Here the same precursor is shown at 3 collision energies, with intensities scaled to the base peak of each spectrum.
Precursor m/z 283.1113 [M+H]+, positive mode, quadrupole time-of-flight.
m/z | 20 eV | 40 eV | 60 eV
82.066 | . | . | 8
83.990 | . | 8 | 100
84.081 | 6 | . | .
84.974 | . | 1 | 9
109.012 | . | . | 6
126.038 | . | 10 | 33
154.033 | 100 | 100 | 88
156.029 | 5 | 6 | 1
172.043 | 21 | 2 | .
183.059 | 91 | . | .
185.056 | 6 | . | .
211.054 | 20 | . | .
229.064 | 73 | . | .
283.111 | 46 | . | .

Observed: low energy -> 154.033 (C7H8NOS+) base peak; high energy -> 83.990 (C3H2NS+) base peak.
Write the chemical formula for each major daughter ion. 229.064 C9H13N2O3S+; 211.054 C9H11N2O2S+; 183.059 C8H11N2OS+; 154.033 C7H8NOS+; 126.038 C6H8NS+; 83.990 C3H2NS+. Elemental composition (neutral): C13H18N2O3S. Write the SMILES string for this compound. c1sc(C(C)C)nc1C(=O)N(CC(=O)O)CC1CC1. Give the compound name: 2-[N-(cyclopropylmethyl)-1-[2-(propan-2-yl)-1,3-thiazol-4-yl]formamido]acetic acid.
